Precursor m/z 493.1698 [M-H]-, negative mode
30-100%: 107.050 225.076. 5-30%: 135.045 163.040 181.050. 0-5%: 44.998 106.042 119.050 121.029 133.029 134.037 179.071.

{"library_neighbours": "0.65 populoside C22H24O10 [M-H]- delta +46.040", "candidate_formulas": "C17H33ClF2N4O6S (-1.3 ppm), C30H32Cl2O2 (-1.7 ppm), C16H31FN2O14 (+2.3 ppm), C24H30O11 (-3.5 ppm), C11H28F5N8O6P (-3.8 ppm); 184 CHNOPSFCl formulas within 5 ppm", "formula": "C24H30O11", "class": "Organic oxygen compounds > Organooxygen compounds > Carbohydrates and carbohydrate conjugates", "name": "challenge-204", "smiles": "CC(O)C(O)(Cc1ccc(O)cc1)C(=O)OCc1ccc(OC2OC(CO)C(O)C(O)C2O)cc1", "instrument": "Orbitrap ID-X, MSn scans merged into one pseudo-MS2", "collision_energy": "merged NCE 15/20/40/60"}
